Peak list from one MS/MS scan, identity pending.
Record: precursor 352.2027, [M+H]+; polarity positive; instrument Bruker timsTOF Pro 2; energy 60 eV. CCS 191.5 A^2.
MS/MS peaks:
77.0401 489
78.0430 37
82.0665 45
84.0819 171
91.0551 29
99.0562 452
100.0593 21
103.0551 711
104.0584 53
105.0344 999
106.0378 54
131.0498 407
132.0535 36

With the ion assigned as [M+H]+, the free molecule has mass 352.2027 - 1.0073 = 351.1954.
Neutral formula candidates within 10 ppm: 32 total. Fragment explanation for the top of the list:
C18H26FN3O3 -1.1 ppm, 99%
C12H27FN7O2P +1.8 ppm, 99%
C21H25N3O2 +2.1 ppm, 97%
C11H23F2N9O2 +3.3 ppm, 99%
C15H27F2N3O4 -4.4 ppm, 99%
Tie-break: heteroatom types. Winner C21H25N3O2 (+2.1 ppm, RDBE 11); runner-up C18H26FN3O3 needs more element kinds.
Sub-formulas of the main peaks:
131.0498 C9H7O+, loss of C12H19N3O
105.0344 C7H5O+, loss of C14H21N3O; benzoyl
103.0551 C8H7+, loss of C13H19N3O2
99.0562 C4H7N2O+, loss of C17H19NO
77.0401 C6H5+, loss of C15H21N3O2; phenyl
Assign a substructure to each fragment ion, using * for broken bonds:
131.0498 *C(=O)CC(*)c1ccccc1
105.0344 *C(=O)c1ccccc1
103.0551 *CC(*)c1ccccc1
Our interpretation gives N-[3-(4-aminopiperidin-1-yl)-3-oxo-1-phenylpropyl]benzamide (C21H25N3O2): NC1CCN(C(=O)CC(NC(=O)c2ccccc2)c2ccccc2)CC1
